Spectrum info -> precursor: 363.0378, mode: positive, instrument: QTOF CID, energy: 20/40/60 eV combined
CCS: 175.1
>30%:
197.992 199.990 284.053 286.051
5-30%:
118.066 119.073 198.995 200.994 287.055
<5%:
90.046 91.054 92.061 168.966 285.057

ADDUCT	[M+H]+
NEUTRAL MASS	362.0300
FORMULA	C13H19BrN2O3S
FRAGMENTS	284.053 C12H17BrN2O+, 197.992 C8H9BrN+, 90.046 C7H6+
RDBE	5
SMILES	Cc1cc(N(CC(=O)NC(C)C)S(C)(=O)=O)ccc1Br
